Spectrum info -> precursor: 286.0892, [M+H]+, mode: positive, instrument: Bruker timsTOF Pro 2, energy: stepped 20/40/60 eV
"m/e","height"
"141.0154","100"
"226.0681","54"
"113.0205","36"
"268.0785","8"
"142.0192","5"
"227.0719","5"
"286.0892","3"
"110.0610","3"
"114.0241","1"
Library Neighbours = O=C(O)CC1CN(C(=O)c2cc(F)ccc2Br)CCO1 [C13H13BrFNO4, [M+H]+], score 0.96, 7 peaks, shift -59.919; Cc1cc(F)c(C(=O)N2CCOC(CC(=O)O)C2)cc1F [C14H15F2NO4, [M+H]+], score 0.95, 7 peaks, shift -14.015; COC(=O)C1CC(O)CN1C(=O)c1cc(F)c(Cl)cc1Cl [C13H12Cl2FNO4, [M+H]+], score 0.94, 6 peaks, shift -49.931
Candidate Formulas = C13H13F2NO4 (+2.3 ppm), C9H18ClFN3O2P (+3.5 ppm), C9H20NO5PS (+6.8 ppm), C11H13ClFN5O (+9.3 ppm); 31 CHNOPSFCl formulas within 10 ppm
Formula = C13H13F2NO4
Fragments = 226.0681 C11H10F2NO2+, 141.0154 C7H3F2O+, 113.0205 C6H3F2+
Smiles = O=C(O)CC1CN(C(=O)c2cc(F)ccc2F)CCO1
